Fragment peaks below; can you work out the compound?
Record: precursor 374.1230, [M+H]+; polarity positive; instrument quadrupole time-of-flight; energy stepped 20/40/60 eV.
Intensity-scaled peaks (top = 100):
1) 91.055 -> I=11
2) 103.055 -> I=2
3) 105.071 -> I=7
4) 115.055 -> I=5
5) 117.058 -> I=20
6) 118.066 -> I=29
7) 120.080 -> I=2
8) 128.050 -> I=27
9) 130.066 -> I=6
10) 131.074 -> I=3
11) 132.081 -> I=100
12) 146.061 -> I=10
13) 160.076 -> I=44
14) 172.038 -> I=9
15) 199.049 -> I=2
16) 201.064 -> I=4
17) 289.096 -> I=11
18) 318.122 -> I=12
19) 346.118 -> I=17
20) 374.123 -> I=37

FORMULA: C18H14F3N5O
SMILES: O=C(Cn1nnc(-c2cccc(C(F)(F)F)c2)n1)N1CCc2ccccc21
